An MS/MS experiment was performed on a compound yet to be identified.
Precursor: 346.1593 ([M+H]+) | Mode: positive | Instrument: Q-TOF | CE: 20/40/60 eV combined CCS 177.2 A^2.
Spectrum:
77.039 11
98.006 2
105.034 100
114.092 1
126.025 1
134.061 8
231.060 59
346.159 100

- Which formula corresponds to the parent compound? C18H23N3O2S
- Proposed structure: C1(CC)COCCN1Cc1csc(CNC(=O)c2ccccc2)n1
